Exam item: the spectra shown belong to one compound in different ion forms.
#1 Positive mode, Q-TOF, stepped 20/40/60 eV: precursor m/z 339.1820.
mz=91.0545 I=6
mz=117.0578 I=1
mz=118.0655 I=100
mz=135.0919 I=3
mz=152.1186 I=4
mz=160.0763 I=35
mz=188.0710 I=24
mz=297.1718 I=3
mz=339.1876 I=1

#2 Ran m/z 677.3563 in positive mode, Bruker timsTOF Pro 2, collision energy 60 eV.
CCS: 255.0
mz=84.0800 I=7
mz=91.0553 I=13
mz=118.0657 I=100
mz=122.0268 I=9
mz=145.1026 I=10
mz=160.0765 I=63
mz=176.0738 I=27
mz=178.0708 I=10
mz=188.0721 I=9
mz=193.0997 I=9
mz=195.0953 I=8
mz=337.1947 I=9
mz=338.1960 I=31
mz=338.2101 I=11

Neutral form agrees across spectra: 338.1747 from 339.1820 as [M+H]+, 338.1745 from 677.3563 as [2M+H]+.
Formula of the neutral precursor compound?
C19H22N4O2
Base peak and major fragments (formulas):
from the [2M+H]+ precursor, 188.0721 C11H10NO2+, 176.0738 C10H10NO2+, 160.0765 C10H10NO+, 118.0657 C8H8N+, 91.0553 C7H7+
SMILES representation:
CC(=O)N1c2ccccc2CC1C(=O)N1CCCC1c1cnn(C)c1
